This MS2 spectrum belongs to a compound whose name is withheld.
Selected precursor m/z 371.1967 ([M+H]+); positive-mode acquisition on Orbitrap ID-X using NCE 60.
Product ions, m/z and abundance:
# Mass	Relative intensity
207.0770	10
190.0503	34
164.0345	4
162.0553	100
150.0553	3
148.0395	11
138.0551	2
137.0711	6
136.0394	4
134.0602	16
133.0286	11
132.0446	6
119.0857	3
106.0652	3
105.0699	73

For [M+H]+ the neutral molecule weighs 371.1967 - 1.0073 = 370.1894.
Candidate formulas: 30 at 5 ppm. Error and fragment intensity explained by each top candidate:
C21H26N2O4 +0.4 ppm, 100%
C18H27FN2O5 -2.6 ppm, 88%
C16H27ClN6O2 +2.8 ppm, 99%
C15H27N6O3P +3.2 ppm, 100%
C14H23FN8O3 +4.6 ppm, 100%
Equal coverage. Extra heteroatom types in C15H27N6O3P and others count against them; C21H26N2O4 stands (+0.4 ppm, RDBE 10).
Diagnostic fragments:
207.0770 C10H11N2O3+, loss of C11H16O
190.0503 C10H8NO3+, loss of C11H19NO
162.0553 C9H8NO2+, loss of C12H19NO2
148.0395 C8H6NO2+, loss of C13H21NO2
134.0602 C8H8NO+, loss of C13H19NO3
133.0286 C8H5O2+, loss of C13H22N2O2
105.0699 C8H9+, loss of C13H18N2O4
Substructures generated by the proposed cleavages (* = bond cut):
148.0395 *c1ccc(*)c2c1NC(=O)CO2
105.0699 *Cc1ccccc1C
Pretty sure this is Cc1ccccc1CC(C)(C)NCC(O)c1ccc(O)c2c1OCC(=O)N2 - formula checks out as C21H26N2O4.
